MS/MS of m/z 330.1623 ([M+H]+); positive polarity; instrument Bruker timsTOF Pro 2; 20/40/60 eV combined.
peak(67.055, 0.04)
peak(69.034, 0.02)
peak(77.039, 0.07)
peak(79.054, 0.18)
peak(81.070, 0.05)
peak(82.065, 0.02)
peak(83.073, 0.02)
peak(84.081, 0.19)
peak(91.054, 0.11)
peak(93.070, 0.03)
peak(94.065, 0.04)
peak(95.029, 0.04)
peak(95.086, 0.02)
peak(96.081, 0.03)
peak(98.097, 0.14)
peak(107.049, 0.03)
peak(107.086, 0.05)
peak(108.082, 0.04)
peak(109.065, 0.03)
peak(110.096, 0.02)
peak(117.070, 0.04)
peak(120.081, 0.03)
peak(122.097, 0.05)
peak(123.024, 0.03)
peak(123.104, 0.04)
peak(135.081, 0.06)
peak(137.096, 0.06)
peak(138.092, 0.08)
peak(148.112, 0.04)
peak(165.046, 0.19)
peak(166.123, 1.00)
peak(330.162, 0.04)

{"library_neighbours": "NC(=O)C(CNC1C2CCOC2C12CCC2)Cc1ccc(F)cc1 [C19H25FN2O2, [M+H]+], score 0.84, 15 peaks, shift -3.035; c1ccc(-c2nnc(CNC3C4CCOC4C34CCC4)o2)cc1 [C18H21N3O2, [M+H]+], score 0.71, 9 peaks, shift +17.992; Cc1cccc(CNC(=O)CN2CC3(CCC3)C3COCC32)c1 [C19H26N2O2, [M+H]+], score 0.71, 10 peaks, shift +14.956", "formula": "C18H20FN3O2", "fragments": "165.046 C8H6FN2O+, 137.096 C9H13O+, 98.097 C6H12N+, 91.054 C7H7+, 84.081 C5H10N+, 81.070 C6H9+, 79.054 C6H7+, 77.039 C6H5+", "smiles": "c1c(F)cccc1-c1nnc(CNC2C3CCOC3C23CCC3)o1", "name": "N-{[5-(3-fluorophenyl)-1,3,4-oxadiazol-2-yl]methyl}-4-oxaspiro[bicyclo[3.2.0]heptane-6,1'-cyclobutan]-7-amine"}
